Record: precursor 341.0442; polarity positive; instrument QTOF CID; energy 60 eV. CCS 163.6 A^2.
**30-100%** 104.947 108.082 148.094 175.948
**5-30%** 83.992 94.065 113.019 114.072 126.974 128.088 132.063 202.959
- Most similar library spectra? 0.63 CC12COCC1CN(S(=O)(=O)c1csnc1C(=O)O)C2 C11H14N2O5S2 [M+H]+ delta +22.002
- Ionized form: [M+H]+
- Possible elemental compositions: C11H14F2N2O4S2 (+1.8 ppm), C9H11F3N6OS2 (-5.5 ppm), C11H6F6N4O2 (-7.6 ppm), C10H13ClF4O6 (+9.5 ppm); 134 CHNOPSFCl formulas within 10 ppm
- MolecularFormula: C11H14F2N2O4S2
- Resolved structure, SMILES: c1snc(C(=O)O)c1S(=O)(=O)N1CC(C)C(F)(F)C(C)C1
